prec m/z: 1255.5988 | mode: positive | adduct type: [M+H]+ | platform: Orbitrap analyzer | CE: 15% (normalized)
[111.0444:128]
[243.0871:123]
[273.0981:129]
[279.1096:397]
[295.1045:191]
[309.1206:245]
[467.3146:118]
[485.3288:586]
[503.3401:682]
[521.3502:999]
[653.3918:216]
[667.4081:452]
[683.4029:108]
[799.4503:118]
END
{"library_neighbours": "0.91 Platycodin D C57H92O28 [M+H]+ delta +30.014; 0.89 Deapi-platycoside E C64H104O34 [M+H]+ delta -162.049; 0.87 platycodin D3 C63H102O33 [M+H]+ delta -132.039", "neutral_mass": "1254.5881", "formula": "C58H94O29", "precursor_ion": "C58H95O29+", "np_class": "Terpenoids; Triterpenoids", "groups": "ester; alcohol; glycoside", "smiles": "CC1OC(OC2C(OC(=O)C34CCC(C)(C)CC3C3=CCC5C6(C)CC(O)C(OC7OC(COC8OC(CO)C(O)C(O)C8O)C(O)C(O)C7O)C(CO)(CO)C6CCC5(C)C3(C)CC4O)OCC(O)C2O)C(O)C(O)C1OC1OCC(O)C(O)C1O", "name": "Deapi-platycodin D3", "main_genus": "Platycodon"}
